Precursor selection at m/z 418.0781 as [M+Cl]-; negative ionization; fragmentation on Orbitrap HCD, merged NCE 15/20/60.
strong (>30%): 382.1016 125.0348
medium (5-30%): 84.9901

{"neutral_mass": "383.1093", "formula": "C17H16F3N3O4", "smiles": "COC(=O)c1cnn(CC(=O)NC2(c3ccc(OC(F)(F)F)cc3)CC2)c1"}
